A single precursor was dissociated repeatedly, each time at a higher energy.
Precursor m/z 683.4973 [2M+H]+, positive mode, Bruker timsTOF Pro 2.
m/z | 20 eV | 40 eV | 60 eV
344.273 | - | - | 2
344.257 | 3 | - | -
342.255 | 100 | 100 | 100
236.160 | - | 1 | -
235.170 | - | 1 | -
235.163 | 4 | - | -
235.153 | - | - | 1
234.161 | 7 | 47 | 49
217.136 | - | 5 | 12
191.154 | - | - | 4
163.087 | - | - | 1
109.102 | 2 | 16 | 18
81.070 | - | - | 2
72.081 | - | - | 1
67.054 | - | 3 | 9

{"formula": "C21H31N3O", "smiles": "CCN1CCN(c2ccc(C(=O)NC(C)(C3CC3)C3CC3)cc2)CC1", "name": "N-(1,1-dicyclopropylethyl)-4-(4-ethylpiperazin-1-yl)benzamide"}
